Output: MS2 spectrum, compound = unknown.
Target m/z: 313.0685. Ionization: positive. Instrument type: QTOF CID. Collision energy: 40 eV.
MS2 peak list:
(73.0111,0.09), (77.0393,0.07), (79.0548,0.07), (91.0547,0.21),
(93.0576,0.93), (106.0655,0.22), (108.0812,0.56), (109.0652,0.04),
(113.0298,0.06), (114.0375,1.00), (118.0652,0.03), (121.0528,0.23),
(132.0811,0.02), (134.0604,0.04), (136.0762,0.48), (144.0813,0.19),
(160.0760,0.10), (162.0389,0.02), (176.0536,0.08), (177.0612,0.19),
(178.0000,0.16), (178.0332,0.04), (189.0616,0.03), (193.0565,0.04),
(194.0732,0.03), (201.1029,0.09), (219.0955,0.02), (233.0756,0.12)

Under [M+H]+, neutral M equals 313.0685 - 1.0073 = 312.0612 Da.
10 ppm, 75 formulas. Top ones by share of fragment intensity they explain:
C8H11F3N6O2S -1.3 ppm, 94%
C11H10F2N6OS +2.4 ppm, 94%
C9H15F2N4O2PS -2.9 ppm, 97%
C13H16N2O3S2 +3.2 ppm, 97%
Parsimony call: C13H16N2O3S2 (+3.2 ppm, RDBE 7) beats C9H15F2N4O2PS, which covers the fragments equally but needs more heteroatom kinds.
Fragments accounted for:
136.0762 C8H10NO+, loss of C5H7NO2S2
121.0528 C7H7NO+, loss of C6H10NO2S2
114.0375 C5H8NS+, loss of C8H9NO3S
108.0812 C7H10N+, loss of C6H7NO3S2
93.0576 C6H7N+, loss of C7H10NO3S2
Spectrum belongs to N-(2-methoxy-4-methylphenyl)-2,4-dimethyl-1,3-thiazole-5-sulfonamide (C13H16N2O3S2); structure given as COc1cc(C)ccc1NS(=O)(=O)c1sc(C)nc1C.
